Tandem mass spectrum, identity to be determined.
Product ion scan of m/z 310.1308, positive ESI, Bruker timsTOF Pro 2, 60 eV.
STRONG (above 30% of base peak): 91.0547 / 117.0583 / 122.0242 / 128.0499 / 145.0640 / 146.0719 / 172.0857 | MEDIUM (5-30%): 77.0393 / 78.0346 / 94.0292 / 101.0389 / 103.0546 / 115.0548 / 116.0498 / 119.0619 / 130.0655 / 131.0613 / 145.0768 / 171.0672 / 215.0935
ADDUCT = [M+H]+
FORMULA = C16H15N5O2
SMILES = CC(NC(=O)c1cnccc1O)c1ccc(-n2cncn2)cc1
